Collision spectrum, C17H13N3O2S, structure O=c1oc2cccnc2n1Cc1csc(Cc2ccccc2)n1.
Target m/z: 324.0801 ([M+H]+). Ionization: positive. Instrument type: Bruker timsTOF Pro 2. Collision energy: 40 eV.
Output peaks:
190.0483; 43 / 188.0533; 779 / 155.0728; 24 / 154.0649; 32 / 148.0345; 20 / 144.0806; 28 /
118.0659; 65 / 116.0501; 28 / 91.0545; 999 / 70.9950; 315
CCS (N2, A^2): 168.9
